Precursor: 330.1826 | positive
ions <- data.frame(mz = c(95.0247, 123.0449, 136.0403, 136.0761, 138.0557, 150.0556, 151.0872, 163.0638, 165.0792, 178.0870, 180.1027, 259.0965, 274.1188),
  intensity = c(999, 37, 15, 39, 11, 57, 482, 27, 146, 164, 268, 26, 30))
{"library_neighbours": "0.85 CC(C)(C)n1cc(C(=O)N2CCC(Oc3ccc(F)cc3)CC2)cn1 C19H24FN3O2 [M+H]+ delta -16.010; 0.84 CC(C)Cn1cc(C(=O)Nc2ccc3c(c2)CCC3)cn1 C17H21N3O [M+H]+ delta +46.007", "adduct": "[M+H]+", "candidate_formulas": "C18H23N3O3 (+4.2 ppm), C14H29ClFNO4 (-4.8 ppm), C15H24F5NO (-7.5 ppm), C18H26ClF2N (+9.5 ppm); 34 CHNOPSFCl formulas within 10 ppm", "formula": "C18H23N3O3", "smiles": "COc1ccc2c(c1)N(C(=O)c1cnn(CC(C)C)c1)CC(C)O2", "instrument": "Bruker timsTOF Pro 2", "collision_energy": "40 eV"}
